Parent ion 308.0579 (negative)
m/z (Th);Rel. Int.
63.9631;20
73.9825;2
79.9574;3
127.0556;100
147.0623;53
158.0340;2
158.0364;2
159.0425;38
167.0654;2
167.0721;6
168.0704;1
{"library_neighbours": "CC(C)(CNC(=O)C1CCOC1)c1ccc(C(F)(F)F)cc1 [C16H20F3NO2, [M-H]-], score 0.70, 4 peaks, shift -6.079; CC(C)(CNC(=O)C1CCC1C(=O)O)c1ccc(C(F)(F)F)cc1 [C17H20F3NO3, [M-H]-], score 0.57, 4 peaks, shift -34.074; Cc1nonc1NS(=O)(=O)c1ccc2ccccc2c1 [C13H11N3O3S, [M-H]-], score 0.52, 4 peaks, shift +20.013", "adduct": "[M-H]-", "formula": "C12H14F3NO3S", "fragments": "159.0425 C8H6F3-; 63.9631 O2S-", "smiles": "CNC(=O)C(C)S(=O)(=O)Cc1cccc(C(F)(F)F)c1", "instrument": "Bruker timsTOF Pro 2", "collision_energy": "60 eV", "ccs": "161.9"}
